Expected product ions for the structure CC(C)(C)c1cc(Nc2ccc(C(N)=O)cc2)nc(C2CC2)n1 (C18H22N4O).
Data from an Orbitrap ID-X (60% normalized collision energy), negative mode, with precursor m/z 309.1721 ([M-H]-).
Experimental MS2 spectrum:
30-100% | 266.1653 [C17H20N3-], 291.1606 [C18H19N4-], 293.1398 [C17H17N4O-], 309.1710 [C18H21N4O-]
5-30% | 41.9980 [CNO-], 66.0343, 135.0556 [C7H7N2O-], 160.0508, 275.1294 [C17H15N4-], 279.1240 [C16H15N4O-]
0-5% | 65.0139, 117.0452 [C7H5N2-], 123.0921, 148.0872 [C8H10N3-], 184.0507, 250.1340 [C16H16N3-], 294.1479 [C17H18N4O-]
